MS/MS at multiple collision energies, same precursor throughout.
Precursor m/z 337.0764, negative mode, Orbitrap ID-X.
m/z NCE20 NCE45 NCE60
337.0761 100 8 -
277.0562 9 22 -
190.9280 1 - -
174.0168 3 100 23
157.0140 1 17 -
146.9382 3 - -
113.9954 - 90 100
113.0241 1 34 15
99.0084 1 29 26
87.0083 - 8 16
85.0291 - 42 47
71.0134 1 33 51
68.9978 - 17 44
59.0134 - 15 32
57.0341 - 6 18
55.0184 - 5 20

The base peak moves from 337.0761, C12H17O11-, at the lowest energy to 113.9954, C4H2O4-, at the highest.
Which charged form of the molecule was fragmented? [M-H]-. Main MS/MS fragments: 277.0562 C10H13O9-; 174.0168 C6H6O6-; 157.0140 C6H5O5-; 113.9954 C4H2O4-; 113.0241 C5H5O3-; 99.0084 C4H3O3-; 87.0083 C3H3O3-; 85.0291 C4H5O2-. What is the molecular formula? C12H18O11. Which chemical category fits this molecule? Fatty acyl glycosides. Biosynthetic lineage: Carbohydrates; Saccharides. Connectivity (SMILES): OC1C(CO)OC(OC2=C(O)C(C(O)CO)OC2=O)C(O)C1O. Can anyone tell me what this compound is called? ascorbyl glucoside.
